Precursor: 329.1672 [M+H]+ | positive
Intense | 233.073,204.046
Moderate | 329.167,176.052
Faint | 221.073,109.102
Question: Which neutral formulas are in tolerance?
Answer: C11H28N4O3S2 (-1.1 ppm), C19H21FN2O2 (+3.7 ppm), C11H26ClFN6S (-4.0 ppm), C14H22ClFN6 (+6.3 ppm), C15H30Cl2O3 (+8.3 ppm); 42 CHNOPSFCl formulas within 10 ppm
Question: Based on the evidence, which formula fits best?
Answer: C19H21FN2O2
Question: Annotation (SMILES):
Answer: O=C(Cc1coc(-c2ccc(F)cc2)n1)N1CC(C)(C)C1C1CC1
Question: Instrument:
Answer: Bruker timsTOF Pro 2
Question: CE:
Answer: 20 eV
